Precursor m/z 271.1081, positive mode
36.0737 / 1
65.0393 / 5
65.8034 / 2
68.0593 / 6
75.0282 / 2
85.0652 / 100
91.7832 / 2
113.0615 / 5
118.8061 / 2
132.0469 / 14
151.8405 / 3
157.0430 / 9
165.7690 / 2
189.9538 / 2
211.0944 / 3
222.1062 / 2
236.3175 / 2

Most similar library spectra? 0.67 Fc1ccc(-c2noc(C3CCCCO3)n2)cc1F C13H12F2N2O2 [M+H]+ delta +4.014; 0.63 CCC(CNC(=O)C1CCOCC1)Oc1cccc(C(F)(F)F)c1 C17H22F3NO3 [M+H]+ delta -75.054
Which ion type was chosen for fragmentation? [M+H]+
Elemental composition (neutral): C15H14N2O3
State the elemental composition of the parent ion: C15H15N2O3+
Output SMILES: c1ccc2oc(-c3noc(C4CCOCC4)n3)cc2c1
MS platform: Bruker timsTOF Pro 2
Energy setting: 40 eV
Collision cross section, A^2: 162.1
